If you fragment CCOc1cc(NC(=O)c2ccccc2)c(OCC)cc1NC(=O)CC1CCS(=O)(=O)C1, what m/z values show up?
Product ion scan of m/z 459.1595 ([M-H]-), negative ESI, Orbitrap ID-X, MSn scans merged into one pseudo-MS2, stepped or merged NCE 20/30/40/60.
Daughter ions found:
above 30% of base peak: 63.962	137.035	241.060	242.068	459.157 | 5-30%: 64.970	163.014	164.022	225.065	268.047	283.991	401.079	402.087
